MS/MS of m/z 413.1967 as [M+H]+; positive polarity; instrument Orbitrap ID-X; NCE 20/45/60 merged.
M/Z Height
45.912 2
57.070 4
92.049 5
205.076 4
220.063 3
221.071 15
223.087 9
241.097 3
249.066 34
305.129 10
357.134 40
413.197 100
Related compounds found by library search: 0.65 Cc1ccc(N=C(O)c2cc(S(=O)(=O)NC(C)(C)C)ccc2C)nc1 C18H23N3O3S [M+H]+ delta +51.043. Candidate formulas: C25H24N4O2 (-1.2 ppm), C12H23F3N10O3 (-3.0 ppm), C19H29ClN4O4 (+4.1 ppm), C18H29N4O5P (+4.5 ppm); 55 CHNOPSFCl formulas within 5 ppm. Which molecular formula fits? C25H24N4O2. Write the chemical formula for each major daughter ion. 357.134 C21H17N4O2+; 305.129 C19H17N2O2+; 249.066 C15H9N2O2+; 223.087 C14H11N2O+; 221.071 C14H9N2O+. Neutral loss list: C4H8 (butene) to 357.134. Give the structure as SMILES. CC(C)Cn1c(=O)c(-c2ccc(C(=O)NCc3ccncc3)cc2)nc2ccccc21. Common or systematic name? 4-[4-(2-METHYLPROPYL)-3-OXO-3,4-DIHYDROQUINOXALIN-2-YL]-N-[(PYRIDIN-4-YL)METHYL]BENZAMIDE.
